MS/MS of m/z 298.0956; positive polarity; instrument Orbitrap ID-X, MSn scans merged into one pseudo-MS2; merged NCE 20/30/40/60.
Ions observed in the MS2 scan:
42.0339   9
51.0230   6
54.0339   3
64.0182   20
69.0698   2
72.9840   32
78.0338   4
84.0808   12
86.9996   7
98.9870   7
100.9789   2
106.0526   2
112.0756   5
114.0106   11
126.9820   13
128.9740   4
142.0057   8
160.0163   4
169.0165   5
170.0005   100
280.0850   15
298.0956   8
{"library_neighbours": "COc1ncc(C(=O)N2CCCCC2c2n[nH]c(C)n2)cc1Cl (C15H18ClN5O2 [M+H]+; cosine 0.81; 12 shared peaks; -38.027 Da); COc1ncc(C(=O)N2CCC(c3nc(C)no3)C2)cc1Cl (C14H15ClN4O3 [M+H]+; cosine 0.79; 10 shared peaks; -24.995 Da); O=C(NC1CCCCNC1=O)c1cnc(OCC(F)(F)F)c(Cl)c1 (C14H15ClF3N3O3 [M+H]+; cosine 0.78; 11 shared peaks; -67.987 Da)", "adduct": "[M+H]+", "neutral_mass": "297.0880", "candidate_formulas": "C6H15F4N5O2S (+0.2 ppm), C13H16ClN3O3 (+1.0 ppm), C12H8FN9 (-1.2 ppm), C9H17FN3O5P (-2.2 ppm), C11H15N5O3S (-4.2 ppm); 18 CHNOPSFCl formulas within 5 ppm", "formula": "C13H16ClN3O3", "neutral_losses": "H2O (water) to 280.0850", "rdbe": "7", "groups": "amide, lactam, methoxy, pyridine, aryl chloride", "smiles": "C(=O)(NC1CCCCNC1=O)c1cnc(OC)c(Cl)c1"}
